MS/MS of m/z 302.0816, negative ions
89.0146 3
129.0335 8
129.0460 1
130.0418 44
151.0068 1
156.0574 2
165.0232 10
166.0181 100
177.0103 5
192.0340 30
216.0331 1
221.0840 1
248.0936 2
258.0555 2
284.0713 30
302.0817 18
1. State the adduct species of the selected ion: [M-H]-
2. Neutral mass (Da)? 303.0887
3. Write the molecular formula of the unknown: C14H14ClN5O
4. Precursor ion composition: C14H13ClN5O-
5. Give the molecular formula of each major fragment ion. 284.0713 C14H11ClN5-, 192.0340 C9H7ClN3-, 166.0181 C7H5ClN3-, 165.0232 C8H6ClN2-, 130.0418 C7H4N3-
6. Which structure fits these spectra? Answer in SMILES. Cc1nc(NC2CC(O)C2n2cccn2)c(Cl)cc1C#N
7. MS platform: Bruker timsTOF Pro 2
8. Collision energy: 20/40/60 eV combined
9. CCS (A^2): 167.7
